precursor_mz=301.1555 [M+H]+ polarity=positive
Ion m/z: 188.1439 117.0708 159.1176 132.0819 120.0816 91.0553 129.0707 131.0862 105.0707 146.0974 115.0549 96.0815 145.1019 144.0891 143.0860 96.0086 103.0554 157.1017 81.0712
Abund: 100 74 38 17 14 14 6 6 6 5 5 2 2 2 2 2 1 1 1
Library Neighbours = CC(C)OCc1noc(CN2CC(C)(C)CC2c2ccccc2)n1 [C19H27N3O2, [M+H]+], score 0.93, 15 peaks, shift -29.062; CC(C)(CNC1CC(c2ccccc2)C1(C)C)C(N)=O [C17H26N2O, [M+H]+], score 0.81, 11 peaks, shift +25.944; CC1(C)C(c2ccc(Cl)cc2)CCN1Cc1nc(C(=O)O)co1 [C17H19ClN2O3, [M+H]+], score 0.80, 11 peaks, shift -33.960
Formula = C17H20N2O3
Precursor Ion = C17H21N2O3+
Fragments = 188.1439 C13H18N+, 159.1176 C12H15+, 117.0708 C9H9+
Smiles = CC1(C)CC(c2ccccc2)CN1Cc1nc(C(=O)O)co1
Instrument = Bruker timsTOF Pro 2
Collision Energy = 40 eV
Ccs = 170.6
